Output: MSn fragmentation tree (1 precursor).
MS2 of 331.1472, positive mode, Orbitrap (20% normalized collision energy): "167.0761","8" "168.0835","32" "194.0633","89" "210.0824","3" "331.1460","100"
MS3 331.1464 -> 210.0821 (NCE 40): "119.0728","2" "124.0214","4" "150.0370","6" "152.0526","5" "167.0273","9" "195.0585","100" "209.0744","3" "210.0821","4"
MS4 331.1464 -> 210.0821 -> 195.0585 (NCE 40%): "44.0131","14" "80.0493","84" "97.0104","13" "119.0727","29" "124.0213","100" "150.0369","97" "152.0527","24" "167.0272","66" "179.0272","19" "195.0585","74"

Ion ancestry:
C18H23N2O2S+ -(C8H9O)-> C10H14N2OS+ -(CH3)-> C9H11N2OS+
Q: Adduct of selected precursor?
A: [M+H]+
Q: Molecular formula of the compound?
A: C18H22N2O2S
Q: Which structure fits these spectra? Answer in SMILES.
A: c1(OC)cccc(CNC(=O)c2cc3c(s2)N(CC)CCC3)c1
Q: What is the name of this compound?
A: 7-ETHYL-N-[(3-METHOXYPHENYL)METHYL]-4H,5H,6H,7H-THIENO[2,3-B]PYRIDINE-2-CARBOXAMIDE
